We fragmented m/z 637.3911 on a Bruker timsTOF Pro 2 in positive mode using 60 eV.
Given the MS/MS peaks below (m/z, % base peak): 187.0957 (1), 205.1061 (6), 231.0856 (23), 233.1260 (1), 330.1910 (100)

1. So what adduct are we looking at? [2M+Na]+
2. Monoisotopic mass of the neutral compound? 307.2008
3. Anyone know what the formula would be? C15H25N5O2
4. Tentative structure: Cn1ccc(NC(=O)CCCNC(=O)NC2CCCCC2)n1
